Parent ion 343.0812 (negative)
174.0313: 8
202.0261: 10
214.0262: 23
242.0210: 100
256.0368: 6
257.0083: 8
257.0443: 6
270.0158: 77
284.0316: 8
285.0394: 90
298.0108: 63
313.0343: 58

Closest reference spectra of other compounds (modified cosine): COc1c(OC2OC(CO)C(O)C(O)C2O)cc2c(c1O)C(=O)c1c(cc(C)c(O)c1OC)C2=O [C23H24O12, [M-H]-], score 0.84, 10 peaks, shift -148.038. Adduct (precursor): [M-H]-. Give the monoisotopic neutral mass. 344.0896. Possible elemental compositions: C17H11F3N4O (-0.1 ppm), C14H20F4OS2 (-2.0 ppm), C18H16O7 (-3.3 ppm); 53 CHNOPSFCl formulas within 5 ppm. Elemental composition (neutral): C18H16O7. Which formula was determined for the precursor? C18H15O7-. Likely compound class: Benzenoids / Anthracenes. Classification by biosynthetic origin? Polyketides; Polycyclic aromatic polyketides; Anthraquinones and anthrones. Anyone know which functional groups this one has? ketone, phenol, methoxy, benzene ring. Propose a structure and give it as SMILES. COc1cc2c(c(O)c1OC)C(=O)c1c(cc(C)c(O)c1OC)C2=O. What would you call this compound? Obtusin. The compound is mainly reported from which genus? Senna. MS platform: Orbitrap ID-X. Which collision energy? NCE 60%.
